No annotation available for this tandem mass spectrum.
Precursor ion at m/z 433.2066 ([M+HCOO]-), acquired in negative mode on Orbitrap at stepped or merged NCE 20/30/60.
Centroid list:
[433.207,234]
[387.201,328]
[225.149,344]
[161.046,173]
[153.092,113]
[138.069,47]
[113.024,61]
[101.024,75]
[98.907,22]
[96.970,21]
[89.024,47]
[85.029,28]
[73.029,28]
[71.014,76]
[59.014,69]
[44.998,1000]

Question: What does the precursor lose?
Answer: CH2O2 (formic acid from the adduct) to 387.201
Question: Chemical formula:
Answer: C19H32O8
Question: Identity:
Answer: Dihydroroseoside
Question: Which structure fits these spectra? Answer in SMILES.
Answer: CC(C=CC1(O)C(C)CC(=O)CC1(C)C)OC1OC(CO)C(O)C(O)C1O
